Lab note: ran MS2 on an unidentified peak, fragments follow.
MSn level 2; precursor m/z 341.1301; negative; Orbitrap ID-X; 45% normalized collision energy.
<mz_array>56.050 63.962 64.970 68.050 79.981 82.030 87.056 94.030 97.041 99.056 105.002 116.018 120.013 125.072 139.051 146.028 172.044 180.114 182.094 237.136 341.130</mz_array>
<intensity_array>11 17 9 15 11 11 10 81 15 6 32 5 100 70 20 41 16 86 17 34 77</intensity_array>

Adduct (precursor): [M-H]-. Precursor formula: C14H21N4O4S-. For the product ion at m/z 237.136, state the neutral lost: C3H4O2S. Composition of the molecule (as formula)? C14H22N4O4S. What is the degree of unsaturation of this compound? 6. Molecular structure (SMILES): Cn1cc(N2CCC(NS(=O)(=O)C3CC3)CC2)c(=O)n(C)c1=O.
